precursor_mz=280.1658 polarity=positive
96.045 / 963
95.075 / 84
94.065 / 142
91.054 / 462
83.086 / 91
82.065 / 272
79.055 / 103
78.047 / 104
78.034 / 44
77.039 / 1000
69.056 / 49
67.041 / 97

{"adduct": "[M+H]+", "formula": "C14H21N3O3", "fragments": "96.045 C5H6NO+; 94.065 C6H8N+; 91.054 C7H7+; 82.065 C5H8N+; 79.055 C6H7+; 78.047 C6H6+; 77.039 C6H5+; 67.041 C4H5N+", "smiles": "C(OCc1cc(C)on1)C(=O)NC1CC(N)C12CCC2", "instrument": "Bruker timsTOF Pro 2", "collision_energy": "60 eV", "ccs": "166.4"}
